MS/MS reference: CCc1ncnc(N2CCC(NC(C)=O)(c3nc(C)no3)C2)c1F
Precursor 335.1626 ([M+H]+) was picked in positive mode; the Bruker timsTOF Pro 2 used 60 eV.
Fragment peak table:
mz,intensity,formula
72.0240,19,
83.0238,36,C3H3N2O+
107.0625,25,
149.0593,21,
154.0771,100,C7H9FN3+
164.0485,20,
178.0763,31,
189.1133,27,C10H13N4+
